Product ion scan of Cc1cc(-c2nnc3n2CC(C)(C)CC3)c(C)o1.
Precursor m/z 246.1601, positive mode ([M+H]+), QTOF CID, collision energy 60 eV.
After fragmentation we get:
High, over 30%:
122.0616; 134.0722 [C7H8N3+]; 148.0860 [C8H10N3+]
Mid, 5 to 30%:
77.0398 [C6H5+]; 80.0504; 93.0456 [C5H5N2+]; 94.0529 [C5H6N2+]; 107.0616 [C6H7N2+]; 120.0454; 146.0727 [C8H8N3+]; 176.0829 [C9H10N3O+]
